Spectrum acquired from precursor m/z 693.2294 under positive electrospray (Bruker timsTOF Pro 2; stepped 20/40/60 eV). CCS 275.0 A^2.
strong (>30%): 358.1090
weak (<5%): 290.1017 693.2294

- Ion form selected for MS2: [2M+Na]+
- Which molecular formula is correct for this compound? C15H15F2N5O2
- Structure, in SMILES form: O=C(Nc1ncccc1OC(F)F)c1ccc(N2CCCC2)nn1
